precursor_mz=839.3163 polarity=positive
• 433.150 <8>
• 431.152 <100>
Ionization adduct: [2M+Na]+. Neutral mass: 408.1620. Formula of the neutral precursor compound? C22H24N4O2S. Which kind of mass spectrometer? Bruker timsTOF Pro 2. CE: 20 eV. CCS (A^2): 279.3.
